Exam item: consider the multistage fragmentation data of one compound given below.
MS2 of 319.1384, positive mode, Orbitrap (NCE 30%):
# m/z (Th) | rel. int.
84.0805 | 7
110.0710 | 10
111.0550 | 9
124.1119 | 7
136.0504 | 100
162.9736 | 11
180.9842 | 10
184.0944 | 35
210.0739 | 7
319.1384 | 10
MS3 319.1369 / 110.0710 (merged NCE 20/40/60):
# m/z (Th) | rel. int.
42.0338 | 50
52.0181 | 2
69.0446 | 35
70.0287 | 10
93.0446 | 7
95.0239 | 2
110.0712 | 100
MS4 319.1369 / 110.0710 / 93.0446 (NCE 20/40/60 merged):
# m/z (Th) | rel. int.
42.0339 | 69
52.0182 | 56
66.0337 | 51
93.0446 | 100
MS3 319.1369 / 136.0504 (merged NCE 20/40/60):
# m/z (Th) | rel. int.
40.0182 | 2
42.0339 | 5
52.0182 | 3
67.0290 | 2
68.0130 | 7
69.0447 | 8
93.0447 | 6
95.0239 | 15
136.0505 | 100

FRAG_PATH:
C13H18F3N4O2+, minus C8H10F3NO2 gives C5H8N3+, minus H3N gives C5H5N2+
C13H18F3N4O2+, minus C7H12F3NO gives C6H6N3O+
ADDUCT: [M+H]+
FORMULA: C13H17F3N4O2
SMILES: c1cnc(C)nc1NC(=O)N1CCCC(O)(C(F)(F)F)CC1
NAME: 4-hydroxy-N-(2-methylpyrimidin-4-yl)-4-(trifluoromethyl)azepane-1-carboxamide
